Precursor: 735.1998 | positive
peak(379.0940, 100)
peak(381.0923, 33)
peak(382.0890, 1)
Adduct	[2M+Na]+
Formula	C18H17ClN4O2
Precursor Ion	C36H34Cl2N8NaO4+
Instrument	Bruker timsTOF Pro 2
Collision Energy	20 eV
Ccs	277.9
